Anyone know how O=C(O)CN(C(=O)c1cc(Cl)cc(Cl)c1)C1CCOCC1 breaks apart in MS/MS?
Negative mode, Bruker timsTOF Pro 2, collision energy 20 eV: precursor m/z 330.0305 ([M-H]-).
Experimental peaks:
330.0312(100) / 250.0645(85) / 144.9615(61) / 286.0415(31) / 200.9763(25) / 201.9827(20) / 166.0060(7) / 256.0295(4) / 258.0458(4) / 228.0349(3) / 164.9988(2) / 238.0197(2)
CCS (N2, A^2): 176.3
